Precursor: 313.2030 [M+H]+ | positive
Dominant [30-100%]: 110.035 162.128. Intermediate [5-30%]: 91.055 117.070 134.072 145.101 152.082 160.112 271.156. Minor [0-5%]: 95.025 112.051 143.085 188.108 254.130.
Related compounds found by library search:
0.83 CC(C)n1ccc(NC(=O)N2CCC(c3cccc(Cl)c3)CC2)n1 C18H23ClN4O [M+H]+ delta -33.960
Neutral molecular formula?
C18H24N4O
So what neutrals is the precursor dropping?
C3H6 (propene) to 271.156
Characteristic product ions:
91.055 = benzyl/tropylium
2D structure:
CC(C)n1ncc(C(=O)N2CCCC(c3ccccc3)C2)c1N
MS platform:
Bruker timsTOF Pro 2
Collision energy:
40 eV
CCS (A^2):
180.1
